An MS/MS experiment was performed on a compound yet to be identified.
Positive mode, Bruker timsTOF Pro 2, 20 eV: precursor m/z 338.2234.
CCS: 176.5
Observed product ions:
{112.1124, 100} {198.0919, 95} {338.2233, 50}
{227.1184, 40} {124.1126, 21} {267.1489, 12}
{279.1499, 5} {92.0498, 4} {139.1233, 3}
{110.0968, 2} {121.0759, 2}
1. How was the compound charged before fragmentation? [M+H]+
2. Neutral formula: C21H27N3O
3. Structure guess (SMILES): c1cncc(COc2ccccc2CNCC2CCN(C3CC3)C2)c1
4. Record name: [(1-cyclopropylpyrrolidin-3-yl)methyl]({2-[(pyridin-3-yl)methoxy]phenyl}methyl)amine
